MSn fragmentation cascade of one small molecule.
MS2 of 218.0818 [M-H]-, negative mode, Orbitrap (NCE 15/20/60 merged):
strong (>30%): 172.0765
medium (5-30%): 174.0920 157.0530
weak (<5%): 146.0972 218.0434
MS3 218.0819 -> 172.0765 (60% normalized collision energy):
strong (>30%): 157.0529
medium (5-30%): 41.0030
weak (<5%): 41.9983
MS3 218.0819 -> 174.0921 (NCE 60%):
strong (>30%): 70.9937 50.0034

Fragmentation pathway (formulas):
C12H12NO3- -(CH2O2)-> C11H10NO-
C12H12NO3- -(CO2)-> C11H12NO-
1. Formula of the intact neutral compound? C12H13NO3
2. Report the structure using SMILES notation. CN1C(=O)CC(C)(C(=O)O)c2ccccc21
